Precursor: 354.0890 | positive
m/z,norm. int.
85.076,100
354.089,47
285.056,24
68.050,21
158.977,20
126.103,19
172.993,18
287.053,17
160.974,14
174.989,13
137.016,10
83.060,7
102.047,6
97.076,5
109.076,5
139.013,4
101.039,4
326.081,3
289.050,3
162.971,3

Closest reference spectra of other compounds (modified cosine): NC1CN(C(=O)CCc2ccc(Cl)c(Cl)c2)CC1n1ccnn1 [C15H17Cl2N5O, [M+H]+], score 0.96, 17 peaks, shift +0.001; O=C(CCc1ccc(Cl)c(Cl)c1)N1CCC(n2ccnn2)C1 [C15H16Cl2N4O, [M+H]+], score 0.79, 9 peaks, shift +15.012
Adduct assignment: [M+H]+
Formulas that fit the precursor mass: C15H17Cl2N5O (+2.0 ppm), C9H17FN7O3PS (-5.1 ppm), C7H13F5N7O2P (+8.1 ppm), C16H11F4N3O2 (+8.5 ppm); 107 CHNOPSFCl formulas within 10 ppm
State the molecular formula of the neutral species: C15H17Cl2N5O
Assign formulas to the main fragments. 285.056 C13H15Cl2N2O+, 172.993 C8H7Cl2+, 158.977 C7H5Cl2+, 137.016 C8H6Cl+, 102.047 C8H6+, 85.076 C4H9N2+, 83.060 C4H7N2+, 68.050 C4H6N+
SMILES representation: NC1CN(C(=O)CCc2ccc(Cl)cc2Cl)CC1n1ccnn1
Any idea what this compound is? 1-[(3R,4S)-3-amino-4-(1H-1,2,3-triazol-1-yl)pyrrolidin-1-yl]-3-(2,4-dichlorophenyl)propan-1-one
Which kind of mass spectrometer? Bruker timsTOF Pro 2
Collision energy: stepped 20/40/60 eV
Collision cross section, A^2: 172.0
